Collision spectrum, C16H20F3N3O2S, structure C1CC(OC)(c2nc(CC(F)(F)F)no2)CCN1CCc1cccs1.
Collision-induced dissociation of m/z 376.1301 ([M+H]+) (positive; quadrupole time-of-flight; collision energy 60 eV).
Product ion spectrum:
S over 30%	111.0268 [C6H7S+]
M 5 to 30%	67.0551 [C5H7+] 77.0394 137.0324 [C4H4F3N2+] 205.0591 [C8H8F3N2O+]
W up to 5%	85.0118 112.0764 [C6H10NO+]
Collision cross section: 184.1
